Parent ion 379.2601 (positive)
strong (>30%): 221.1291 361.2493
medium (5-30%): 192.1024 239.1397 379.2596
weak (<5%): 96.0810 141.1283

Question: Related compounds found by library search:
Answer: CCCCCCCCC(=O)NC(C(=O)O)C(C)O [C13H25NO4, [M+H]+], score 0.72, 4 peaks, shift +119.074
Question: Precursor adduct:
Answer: [M+H]+
Question: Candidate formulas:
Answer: C21H34N2O4 (+2.6 ppm), C21H37ClF2O (+7.2 ppm), C19H33F3N2O2 (+9.0 ppm); 28 CHNOPSFCl formulas within 10 ppm
Question: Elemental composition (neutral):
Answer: C21H34N2O4
Question: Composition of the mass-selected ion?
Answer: C21H35N2O4+
Question: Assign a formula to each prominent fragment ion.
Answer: 361.2493 C21H33N2O3+; 239.1397 C12H19N2O3+; 221.1291 C12H17N2O2+
Question: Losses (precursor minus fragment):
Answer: H2O (water) to 361.2493
Question: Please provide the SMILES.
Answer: CCC(CC(=O)N1CCC(O)(CNC(=O)c2occc2C)CC1)C(C)(C)C
Question: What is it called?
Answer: N-{[1-(3-ethyl-4,4-dimethylpentanoyl)-4-hydroxypiperidin-4-yl]methyl}-3-methylfuran-2-carboxamide
Question: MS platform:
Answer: Bruker timsTOF Pro 2
Question: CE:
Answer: 20 eV
Question: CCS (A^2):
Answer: 201.9
